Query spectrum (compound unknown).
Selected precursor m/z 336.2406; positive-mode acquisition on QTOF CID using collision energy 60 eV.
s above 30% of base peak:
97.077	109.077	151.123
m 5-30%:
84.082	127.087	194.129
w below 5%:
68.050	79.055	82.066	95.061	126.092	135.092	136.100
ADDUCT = [M+H]+
FORMULA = C17H29N5O2
GROUPS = amide; urea; piperidine; pyrazole
NAME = 1-(1-acetylpiperidin-4-yl)-3-[3-(3,5-dimethyl-1H-pyrazol-1-yl)-2-methylpropyl]urea
SMILES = CC(=O)N1CCC(NC(=O)NCC(C)Cn2nc(C)cc2C)CC1
